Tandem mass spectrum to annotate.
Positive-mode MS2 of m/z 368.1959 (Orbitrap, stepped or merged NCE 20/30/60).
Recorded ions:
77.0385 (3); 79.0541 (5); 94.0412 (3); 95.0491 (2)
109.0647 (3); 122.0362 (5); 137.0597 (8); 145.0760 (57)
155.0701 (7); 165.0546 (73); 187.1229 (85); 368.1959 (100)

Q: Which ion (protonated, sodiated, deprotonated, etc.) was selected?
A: [M+H]+
Q: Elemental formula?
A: C21H25N3O3
Q: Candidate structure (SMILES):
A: CCCn1c(C(C)NC(=O)c2ccc(OC)c(OC)c2)nc2ccccc21
